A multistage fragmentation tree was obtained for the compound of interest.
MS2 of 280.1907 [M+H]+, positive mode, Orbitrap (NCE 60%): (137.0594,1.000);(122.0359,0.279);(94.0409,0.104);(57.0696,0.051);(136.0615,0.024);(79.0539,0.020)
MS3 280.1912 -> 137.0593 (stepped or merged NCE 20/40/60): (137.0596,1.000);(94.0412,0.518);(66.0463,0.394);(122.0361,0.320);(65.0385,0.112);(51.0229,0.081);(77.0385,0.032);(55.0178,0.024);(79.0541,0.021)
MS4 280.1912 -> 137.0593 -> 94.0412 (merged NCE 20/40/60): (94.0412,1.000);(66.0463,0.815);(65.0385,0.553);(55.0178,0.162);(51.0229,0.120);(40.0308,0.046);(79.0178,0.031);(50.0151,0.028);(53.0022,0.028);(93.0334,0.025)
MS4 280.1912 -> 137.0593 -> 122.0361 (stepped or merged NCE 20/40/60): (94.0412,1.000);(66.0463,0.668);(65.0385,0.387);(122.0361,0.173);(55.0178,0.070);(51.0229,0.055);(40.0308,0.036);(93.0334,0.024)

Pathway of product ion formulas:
C16H26NO3+ -(C8H17NO)-> C8H9O2+ -(C2H3O)-> C6H6O+
C16H26NO3+ -(C8H17NO)-> C8H9O2+ -(CH3)-> C7H6O2+
formula: C16H25NO3
smiles: CCCCCCCC(=O)NCc1ccc(O)c(OC)c1
name: N-vanillyloctanamide
reported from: Capsicum annuum
